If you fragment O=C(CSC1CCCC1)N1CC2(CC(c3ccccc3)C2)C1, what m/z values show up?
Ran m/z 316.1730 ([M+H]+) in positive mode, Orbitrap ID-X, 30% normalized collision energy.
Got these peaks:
91.0540   11, 129.0696   23, 157.1009   22, 215.0866   100, 248.1102   28
